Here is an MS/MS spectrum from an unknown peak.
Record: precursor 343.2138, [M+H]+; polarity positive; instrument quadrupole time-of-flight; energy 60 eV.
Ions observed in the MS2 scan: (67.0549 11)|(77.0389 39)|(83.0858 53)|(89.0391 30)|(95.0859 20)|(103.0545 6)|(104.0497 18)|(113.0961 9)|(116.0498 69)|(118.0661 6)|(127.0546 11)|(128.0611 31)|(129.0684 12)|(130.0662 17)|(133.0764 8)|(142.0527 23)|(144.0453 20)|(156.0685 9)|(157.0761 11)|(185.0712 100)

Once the [M+H]+ adduct is accounted for, M = 343.2138 - 1.0073 = 342.2065 Da.
Note: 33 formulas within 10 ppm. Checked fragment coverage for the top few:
C19H26N4O2 +2.8 ppm, 92%
C14H27ClN8 +5.3 ppm, 62%
C12H23FN10O +7.3 ppm, 63%
C14H24F2N8 -7.8 ppm, 64%
C24H26N2 -9.0 ppm, 66%
The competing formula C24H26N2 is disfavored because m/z 185.0712, explained by C19H26N4O2 as C11H9N2O+, is not a subformula ion of it.
Formula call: C19H26N4O2 | +2.8 ppm | RDBE 9
So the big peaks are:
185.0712 C11H9N2O+, loss of C8H18N2O
116.0498 C8H6N+, loss of C11H21N3O2
89.0391 C7H5+, loss of C12H22N4O2
83.0858 C6H11+, loss of C13H16N4O2
77.0389 C6H5+, loss of C13H22N4O2
Pieces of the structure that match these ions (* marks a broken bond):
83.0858 *CCC(*)C(C)C
Top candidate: 6-({1-[(2R,3R)-3-(propan-2-yl)oxolane-2-carbonyl]piperidin-4-yl}amino)pyridine-3-carbonitrile, C19H26N4O2, SMILES CC(C)C1CCOC1C(=O)N1CCC(Nc2ccc(C#N)cn2)CC1
